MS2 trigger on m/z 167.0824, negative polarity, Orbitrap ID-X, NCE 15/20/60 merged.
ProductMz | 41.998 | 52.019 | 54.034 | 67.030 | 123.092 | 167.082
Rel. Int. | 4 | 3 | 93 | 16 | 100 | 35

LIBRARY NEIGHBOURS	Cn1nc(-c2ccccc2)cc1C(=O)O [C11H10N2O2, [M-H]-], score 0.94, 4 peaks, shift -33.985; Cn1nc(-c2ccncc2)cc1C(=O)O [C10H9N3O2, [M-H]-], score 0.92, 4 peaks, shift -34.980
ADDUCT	[M-H]-
CANDIDATE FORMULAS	C8H12N2O2 (-1.2 ppm)
FORMULA	C8H12N2O2
SMILES	c1c(C(C)C)nn(C)c1C(=O)O
